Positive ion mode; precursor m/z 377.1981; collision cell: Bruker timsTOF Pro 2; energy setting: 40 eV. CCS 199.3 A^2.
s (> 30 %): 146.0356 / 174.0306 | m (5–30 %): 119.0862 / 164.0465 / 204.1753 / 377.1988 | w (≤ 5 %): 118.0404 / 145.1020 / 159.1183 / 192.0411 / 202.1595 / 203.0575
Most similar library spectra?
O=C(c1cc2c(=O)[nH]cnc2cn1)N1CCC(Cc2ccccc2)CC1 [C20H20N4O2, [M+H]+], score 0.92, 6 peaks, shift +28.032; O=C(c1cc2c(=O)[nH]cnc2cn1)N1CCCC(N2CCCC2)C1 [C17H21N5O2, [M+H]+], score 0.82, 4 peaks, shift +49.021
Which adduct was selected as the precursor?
[M+H]+
Formula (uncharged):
C22H24N4O2
Report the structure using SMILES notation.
Cc1ccc(CC2CCN(C(=O)c3cc4c(=O)[nH]cnc4cn3)CC2)cc1C
